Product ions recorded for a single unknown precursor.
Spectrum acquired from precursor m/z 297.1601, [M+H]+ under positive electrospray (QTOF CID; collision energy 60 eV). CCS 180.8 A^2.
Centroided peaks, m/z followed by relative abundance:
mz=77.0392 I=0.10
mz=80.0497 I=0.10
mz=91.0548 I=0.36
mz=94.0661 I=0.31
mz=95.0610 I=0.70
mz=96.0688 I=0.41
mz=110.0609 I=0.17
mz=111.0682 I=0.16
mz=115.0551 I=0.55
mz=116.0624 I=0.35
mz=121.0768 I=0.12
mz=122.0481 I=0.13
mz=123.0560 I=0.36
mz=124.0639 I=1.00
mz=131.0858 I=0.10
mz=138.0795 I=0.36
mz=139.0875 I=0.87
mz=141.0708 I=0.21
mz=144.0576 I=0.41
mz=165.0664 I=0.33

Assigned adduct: [M+H]+. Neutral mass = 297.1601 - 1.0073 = 296.1528 Da.
With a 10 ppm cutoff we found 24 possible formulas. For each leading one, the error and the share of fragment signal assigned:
C18H20N2O2 +1.2 ppm, 100%
C15H21FN2O3 -2.7 ppm, 97%
C8H21FN8OS -5.0 ppm, 87%
C11H17FN8O +6.4 ppm, 100%
Result: C18H20N2O2 (+1.2 ppm, RDBE 10). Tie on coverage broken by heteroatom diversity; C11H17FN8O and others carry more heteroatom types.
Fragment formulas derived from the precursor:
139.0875 C7H11N2O+, loss of C11H10O
124.0639 C6H8N2O+, loss of C12H13O
115.0551 C9H7+, loss of C9H14N2O2
96.0688 C5H8N2+, loss of C13H13O2
95.0610 C5H7N2+, loss of C13H14O2
Suggested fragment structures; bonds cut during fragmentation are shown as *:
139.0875 *Nc1cn(C)c(=O)cc1C
115.0551 *c1ccccc1C1CC1*
Candidate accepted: c1c(NC(=O)C2CC2c2ccccc2C)c(C)cc(=O)n1C, C18H20N2O2.
Heads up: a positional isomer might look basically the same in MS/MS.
